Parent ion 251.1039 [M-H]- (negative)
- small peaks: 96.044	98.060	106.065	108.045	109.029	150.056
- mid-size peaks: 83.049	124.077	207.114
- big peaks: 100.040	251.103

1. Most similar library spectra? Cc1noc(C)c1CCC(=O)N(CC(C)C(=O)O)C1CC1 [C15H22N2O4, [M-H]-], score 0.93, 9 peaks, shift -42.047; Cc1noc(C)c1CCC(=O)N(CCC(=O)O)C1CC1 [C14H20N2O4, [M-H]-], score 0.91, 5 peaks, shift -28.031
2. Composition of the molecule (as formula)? C12H16N2O4
3. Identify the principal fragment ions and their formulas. 207.114 C11H15N2O2-, 124.077 C7H10NO-, 100.040 C4H6NO2-
4. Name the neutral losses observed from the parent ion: CO2 (carbon dioxide) to 207.114
5. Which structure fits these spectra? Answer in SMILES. C(Cc1c(C)noc1C)C(=O)NC1(C(=O)O)CC1
6. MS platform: Bruker timsTOF Pro 2
7. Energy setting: stepped 20/40/60 eV
8. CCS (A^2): 161.2
